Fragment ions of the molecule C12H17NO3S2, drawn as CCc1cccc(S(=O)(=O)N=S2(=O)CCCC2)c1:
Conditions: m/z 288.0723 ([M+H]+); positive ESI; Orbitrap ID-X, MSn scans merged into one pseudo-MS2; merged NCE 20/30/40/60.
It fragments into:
over 30%: m/z 288.0728,169.0317 [C8H9O2S+],123.0801,120.0476 [C4H10NOS+],103.0539 [C8H7+],95.0490,79.0539 [C6H7+]
5 to 30%: m/z 163.9588 [C4H4O3S2+],105.0697 [C8H9+],77.0384 [C6H5+],63.9851 [H2NOS+],61.0104,51.0229
